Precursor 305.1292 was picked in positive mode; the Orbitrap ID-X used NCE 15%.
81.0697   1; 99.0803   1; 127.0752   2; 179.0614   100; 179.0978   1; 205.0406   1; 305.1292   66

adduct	[M+H]+
neutral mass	304.1223
formula	C16H17FN2O3
rdbe	9
groups	amide; benzene ring; aryl fluoride
smiles	C1C(C)OCCC1C(=O)Nc1nc(-c2ccccc2F)co1
